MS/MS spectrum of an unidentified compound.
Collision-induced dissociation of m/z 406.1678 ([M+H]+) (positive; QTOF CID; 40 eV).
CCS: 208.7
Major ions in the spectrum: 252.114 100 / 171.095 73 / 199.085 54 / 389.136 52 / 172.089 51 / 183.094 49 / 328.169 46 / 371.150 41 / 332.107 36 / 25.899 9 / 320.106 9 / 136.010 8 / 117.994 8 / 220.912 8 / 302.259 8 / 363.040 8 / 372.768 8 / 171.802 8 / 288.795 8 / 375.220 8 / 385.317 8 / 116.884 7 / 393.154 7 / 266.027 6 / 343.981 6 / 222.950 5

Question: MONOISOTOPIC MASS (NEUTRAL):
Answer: 405.1601
Question: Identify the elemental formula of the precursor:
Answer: C22H21FN5O2+
Question: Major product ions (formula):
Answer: 389.136 C22H18FN4O2+, 199.085 C12H11N2O+
Question: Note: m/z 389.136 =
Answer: C22H18FN4O2+
Question: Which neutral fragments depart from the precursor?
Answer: H3N (ammonia) to 389.136
Question: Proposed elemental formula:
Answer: C22H20FN5O2
Question: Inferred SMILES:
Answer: Cc1ccc(-c2nn(CCC#N)cc2C(=O)Nc2ccc(F)c(C(N)=O)c2)cc1C
Question: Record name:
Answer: N-(3-carbamoyl-4-fluorophenyl)-1-(2-cyanoethyl)-3-(3,4-dimethylphenyl)-1H-pyrazole-4-carboxamide
